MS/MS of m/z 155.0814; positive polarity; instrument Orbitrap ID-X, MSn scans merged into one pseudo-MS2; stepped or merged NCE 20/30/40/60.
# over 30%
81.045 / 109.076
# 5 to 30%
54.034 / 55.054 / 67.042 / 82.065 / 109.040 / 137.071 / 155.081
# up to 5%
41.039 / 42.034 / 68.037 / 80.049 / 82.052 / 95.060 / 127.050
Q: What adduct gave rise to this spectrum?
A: [M+H]+
Q: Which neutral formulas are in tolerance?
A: C7H10N2O2 (-0.7 ppm)
Q: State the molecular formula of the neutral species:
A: C7H10N2O2
Q: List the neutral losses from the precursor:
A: H2O (water) to 137.071; CH2O2 (formic acid (or H2O + CO)) to 109.076
Q: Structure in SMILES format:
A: CC(Cc1cnc[nH]1)C(=O)O
